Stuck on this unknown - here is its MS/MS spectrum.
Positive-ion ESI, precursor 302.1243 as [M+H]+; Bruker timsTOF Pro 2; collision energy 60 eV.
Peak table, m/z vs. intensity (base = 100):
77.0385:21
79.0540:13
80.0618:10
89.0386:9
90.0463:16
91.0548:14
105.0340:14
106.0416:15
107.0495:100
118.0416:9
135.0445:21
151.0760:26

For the [M+H]+ case the neutral comes to 302.1243 - 1.0073 = 301.1170 Da.
10 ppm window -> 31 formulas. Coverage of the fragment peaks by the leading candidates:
C14H15N5O3 -1.5 ppm, 100%
C13H19NO7 +2.9 ppm, 100%
C10H19N7S2 +8.9 ppm, 100%
Although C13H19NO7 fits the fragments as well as C14H15N5O3 does, the formula is C14H15N5O3 (-1.5 ppm, RDBE 10).
Top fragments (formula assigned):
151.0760 C9H11O2+, loss of C5H5N5O
135.0445 C8H7O2+, loss of C6H9N5O
107.0495 C7H7O+, loss of C7H9N5O2; hydroxybenzyl
105.0340 C7H5O+, loss of C7H11N5O2
91.0548 C7H7+, loss of C7H9N5O3; benzyl/tropylium
90.0463 C7H6+, loss of C7H10N5O3
80.0618 C6H8+, loss of C8H8N5O3
79.0540 C6H7+, loss of C8H9N5O3
77.0385 C6H5+, loss of C8H11N5O3; phenyl
Fragment-to-structure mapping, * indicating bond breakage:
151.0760 *Cc1ccc(OC)c(OC)c1
135.0445 *c1ccc(OC)c(OC)c1
Final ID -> COc1ccc(CNc2nc(=O)c3cn[nH]c3[nH]2)cc1OC | C14H15N5O3
Isomeric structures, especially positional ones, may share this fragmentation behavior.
